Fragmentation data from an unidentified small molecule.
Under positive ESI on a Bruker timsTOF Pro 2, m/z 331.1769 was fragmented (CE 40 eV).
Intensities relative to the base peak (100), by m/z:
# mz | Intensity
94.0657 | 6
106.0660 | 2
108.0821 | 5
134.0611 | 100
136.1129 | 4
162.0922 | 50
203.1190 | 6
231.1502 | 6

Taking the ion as [M+H]+, the neutral mass is 331.1769 - 1.0073 = 330.1696 Da.
Accurate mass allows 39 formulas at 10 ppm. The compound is C17H22N4O3 (+1.3 ppm, 9 rings plus double bonds).
Fragment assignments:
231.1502 C14H19N2O+, loss of C3H4N2O2
203.1190 C12H15N2O+, loss of C5H8N2O2
162.0922 C10H12NO+, loss of C7H11N3O2
136.1129 C9H14N+, loss of C8H9N3O3
134.0611 C8H8NO+, loss of C9H15N3O2
108.0821 C7H10N+, loss of C10H13N3O3
94.0657 C6H8N+, loss of C11H15N3O3
Rough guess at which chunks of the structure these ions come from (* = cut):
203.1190 *CC(*)NC(=O)c1ccn(C)c1C1CCC1
162.0922 *C(=O)c1ccn(C)c1C1CCC1
136.1129 *c1ccn(C)c1C1CCC1
It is 2-cyclobutyl-1-methyl-N-[(3S,4S)-4-(1H-pyrazol-4-yloxy)oxolan-3-yl]-1H-pyrrole-3-carboxamide, C17H22N4O3; SMILES string Cn1ccc(C(=O)NC2COCC2Oc2cn[nH]c2)c1C1CCC1.
